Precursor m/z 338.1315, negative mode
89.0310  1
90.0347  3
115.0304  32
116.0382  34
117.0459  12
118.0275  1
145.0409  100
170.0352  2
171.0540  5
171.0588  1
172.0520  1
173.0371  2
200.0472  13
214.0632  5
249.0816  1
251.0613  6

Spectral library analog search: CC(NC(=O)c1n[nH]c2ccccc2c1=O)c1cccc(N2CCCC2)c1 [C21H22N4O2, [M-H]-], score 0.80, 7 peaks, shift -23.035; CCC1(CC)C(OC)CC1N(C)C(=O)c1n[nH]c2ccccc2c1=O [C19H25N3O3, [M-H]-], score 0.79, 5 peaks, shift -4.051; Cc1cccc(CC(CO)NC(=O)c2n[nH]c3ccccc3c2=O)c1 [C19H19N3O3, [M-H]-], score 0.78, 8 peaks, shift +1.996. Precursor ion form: [M-H]-. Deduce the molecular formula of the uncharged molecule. C19H18FN3O2. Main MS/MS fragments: 200.0472 C10H6N3O2-, 145.0409 C8H5N2O-, 117.0459 C7H5N2-, 116.0382 C7H4N2-, 115.0304 C7H3N2-. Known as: N-ethyl-N-[1-(4-fluorophenyl)ethyl]-4-oxo-1,4-dihydrocinnoline-3-carboxamide. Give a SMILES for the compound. CCN(C(=O)c1n[nH]c2ccccc2c1=O)C(C)c1ccc(F)cc1. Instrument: Bruker timsTOF Pro 2. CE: 60 eV. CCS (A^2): 180.6.
